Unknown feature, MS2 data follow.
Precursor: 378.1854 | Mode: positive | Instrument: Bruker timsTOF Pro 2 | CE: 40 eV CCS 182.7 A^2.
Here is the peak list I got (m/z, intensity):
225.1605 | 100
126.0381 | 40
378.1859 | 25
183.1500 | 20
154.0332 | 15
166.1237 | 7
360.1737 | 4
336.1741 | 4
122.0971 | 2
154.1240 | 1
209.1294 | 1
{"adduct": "[M+H]+", "formula": "C19H27N3O3S", "groups": "amide; piperidine; pyrrolidine; thiazole", "smiles": "CCc1nc(CC(=O)N2CCC3(CC2)CN(C(C)=O)C2COCC23)cs1"}
